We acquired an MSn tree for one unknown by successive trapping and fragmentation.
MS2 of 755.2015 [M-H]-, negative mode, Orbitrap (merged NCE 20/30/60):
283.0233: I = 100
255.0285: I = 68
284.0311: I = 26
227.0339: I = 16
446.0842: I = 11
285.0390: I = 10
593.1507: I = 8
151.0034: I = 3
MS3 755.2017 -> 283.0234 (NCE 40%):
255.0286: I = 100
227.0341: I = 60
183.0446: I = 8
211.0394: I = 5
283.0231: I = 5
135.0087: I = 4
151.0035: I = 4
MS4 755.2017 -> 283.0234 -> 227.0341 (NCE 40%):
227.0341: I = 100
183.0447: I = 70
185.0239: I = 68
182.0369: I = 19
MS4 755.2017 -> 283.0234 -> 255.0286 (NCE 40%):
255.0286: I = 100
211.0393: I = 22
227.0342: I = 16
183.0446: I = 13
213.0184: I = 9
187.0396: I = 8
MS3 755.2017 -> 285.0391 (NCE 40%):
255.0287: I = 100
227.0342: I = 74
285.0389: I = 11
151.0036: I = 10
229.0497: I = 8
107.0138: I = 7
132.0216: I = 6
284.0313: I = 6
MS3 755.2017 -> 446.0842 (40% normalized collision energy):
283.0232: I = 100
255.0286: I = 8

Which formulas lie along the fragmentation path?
C33H39O20- -(C18H32O14)-> C15H7O6- -(C2O2)-> C13H7O4-
C33H39O20- -(C18H32O14)-> C15H7O6- -(CO)-> C14H7O5-
C33H39O20- -(C18H30O14)-> C15H9O6-
C33H39O20- -(C12H21O9)-> C21H18O11-
Question: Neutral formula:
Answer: C33H40O20
Question: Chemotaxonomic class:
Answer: Flavonoids / Flavonoid glycosides
Question: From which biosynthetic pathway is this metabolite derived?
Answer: Shikimates and Phenylpropanoids / Flavonoids
Question: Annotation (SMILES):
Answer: C1(O)C(CO)OC(Oc2cc(O)c3c(=O)c(OC4OC(CO)C(O)C(O)C4OC4OC(C)C(O)C(O)C4O)c(-c4ccc(O)cc4)oc3c2)C(O)C1O
Question: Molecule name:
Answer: Kaempferol 3-O-neohesperidoside 7-O-glucoside
Question: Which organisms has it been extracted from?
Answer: Blackstonia perfoliata, Allium ursinum and others
